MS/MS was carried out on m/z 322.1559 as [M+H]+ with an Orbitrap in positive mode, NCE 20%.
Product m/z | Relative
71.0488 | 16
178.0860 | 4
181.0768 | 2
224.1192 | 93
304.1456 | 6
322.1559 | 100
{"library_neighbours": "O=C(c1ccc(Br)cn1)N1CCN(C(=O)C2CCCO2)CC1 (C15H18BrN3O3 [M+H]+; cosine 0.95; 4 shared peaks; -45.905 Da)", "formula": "C16H20FN3O3", "precursor_ion": "C16H21FN3O3+", "fragments": "304.1456 C16H19FN3O2+, 224.1192 C11H15FN3O+, 178.0860 C10H12NO2+, 71.0488 C4H7O+", "smiles": "Cc1cnc(C(=O)N2CCN(C(=O)C3CCCO3)CC2)c(F)c1"}
